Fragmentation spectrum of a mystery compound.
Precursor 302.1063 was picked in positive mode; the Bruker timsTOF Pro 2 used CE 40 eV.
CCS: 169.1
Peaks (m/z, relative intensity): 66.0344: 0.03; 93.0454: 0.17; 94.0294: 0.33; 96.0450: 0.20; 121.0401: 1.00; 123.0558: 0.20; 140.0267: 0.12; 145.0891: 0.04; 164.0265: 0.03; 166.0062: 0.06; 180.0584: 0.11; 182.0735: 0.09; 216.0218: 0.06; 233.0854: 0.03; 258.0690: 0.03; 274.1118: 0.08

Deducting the [M+H]+ adduct from the precursor gives 302.1063 - 1.0073 = 301.0990 Da.
Taking C16H16ClN3O from the 36 candidates at 10 ppm (+2.8 ppm error, RDBE 10).
Can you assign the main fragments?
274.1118 C15H17ClN3+, loss of carbon monoxide (CO)
182.0735 C10H13ClN+, loss of C6H4N2O
180.0584 C10H11ClN+, loss of C6H6N2O
166.0062 C8H5ClNO+, loss of C8H12N2
140.0267 C7H7ClN+, loss of C9H10N2O
123.0558 C6H7N2O+, loss of C10H10ClN
121.0401 C6H5N2O+, loss of C10H12ClN
96.0450 C5H6NO+, loss of C11H11ClN2
93.0454 C5H5N2+, loss of C11H12ClNO
Proposed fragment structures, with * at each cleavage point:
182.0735 *N1CCCCc2ccc(Cl)cc21
180.0584 *N1CCCCc2ccc(Cl)cc21
123.0558 *C(=O)c1cncnc1C
121.0401 *C(=O)c1cncnc1C
Which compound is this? 8-chloro-1-(4-methylpyrimidine-5-carbonyl)-2,3,4,5-tetrahydro-1H-1-benzazepine, C16H16ClN3O, SMILES c1ncnc(C)c1C(=O)N1CCCCc2ccc(Cl)cc21.
